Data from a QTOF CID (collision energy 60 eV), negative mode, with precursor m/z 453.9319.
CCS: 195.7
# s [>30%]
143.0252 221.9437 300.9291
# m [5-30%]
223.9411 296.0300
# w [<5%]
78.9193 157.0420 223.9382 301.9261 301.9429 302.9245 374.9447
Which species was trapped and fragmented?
[M-H]-
Which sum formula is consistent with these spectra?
C16H11BrFN3O3S2
Which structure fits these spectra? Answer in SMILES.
CS(=O)(=O)c1ccc(C(=O)Nc2nc(-c3ccc(F)cc3)ns2)cc1Br
Compound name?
3-bromo-N-[3-(4-fluorophenyl)-1,2,4-thiadiazol-5-yl]-4-methanesulfonylbenzamide
